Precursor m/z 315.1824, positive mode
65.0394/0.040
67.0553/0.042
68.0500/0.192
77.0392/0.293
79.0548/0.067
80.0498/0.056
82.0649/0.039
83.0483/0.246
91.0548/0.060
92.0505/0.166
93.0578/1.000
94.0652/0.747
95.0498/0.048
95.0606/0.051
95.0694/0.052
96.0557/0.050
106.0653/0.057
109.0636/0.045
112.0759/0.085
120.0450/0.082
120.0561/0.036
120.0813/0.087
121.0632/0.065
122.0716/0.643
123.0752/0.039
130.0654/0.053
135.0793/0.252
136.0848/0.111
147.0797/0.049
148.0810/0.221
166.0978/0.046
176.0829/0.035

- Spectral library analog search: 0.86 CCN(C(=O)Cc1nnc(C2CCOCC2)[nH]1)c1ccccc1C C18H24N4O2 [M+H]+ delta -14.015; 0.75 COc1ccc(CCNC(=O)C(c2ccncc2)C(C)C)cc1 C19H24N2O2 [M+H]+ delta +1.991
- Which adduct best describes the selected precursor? [M+H]+
- Neutral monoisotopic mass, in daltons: 314.1743
- Formula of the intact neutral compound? C17H22N4O2
- Assign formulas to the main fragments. 122.0716 C6H8N3+; 94.0652 C6H8N+; 93.0578 C6H7N+
- Which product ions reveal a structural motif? 77.0392 = phenyl
- Count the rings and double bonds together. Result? 9
- Structure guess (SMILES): CCN(C(=O)Cc1nnc(C2CCOCC2)[nH]1)c1ccccc1
- What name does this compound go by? N-ethyl-2-[5-(oxan-4-yl)-4H-1,2,4-triazol-3-yl]-N-phenylacetamide
- Which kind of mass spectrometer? Bruker timsTOF Pro 2
- Which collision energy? 60 eV
- CCS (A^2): 181.9
